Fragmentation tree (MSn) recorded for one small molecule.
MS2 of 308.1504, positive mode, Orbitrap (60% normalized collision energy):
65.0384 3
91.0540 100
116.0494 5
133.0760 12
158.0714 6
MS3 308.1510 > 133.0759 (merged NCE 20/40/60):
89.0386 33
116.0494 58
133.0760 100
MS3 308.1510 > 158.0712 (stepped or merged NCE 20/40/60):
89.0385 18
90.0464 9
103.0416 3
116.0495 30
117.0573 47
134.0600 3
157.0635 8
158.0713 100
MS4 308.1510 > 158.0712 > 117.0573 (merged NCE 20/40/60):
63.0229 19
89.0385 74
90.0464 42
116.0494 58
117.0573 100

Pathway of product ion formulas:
C17H18N5O+ -(C8H10N2O)-> C9H8N3+ -(CHN2)-> C8H7N+
{"adduct": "[M+H]+", "formula": "C17H17N5O", "smiles": "Nc1nc(NCc2ccccc2)nc(-c2ccccc2CO)n1", "name": "Ogerin"}
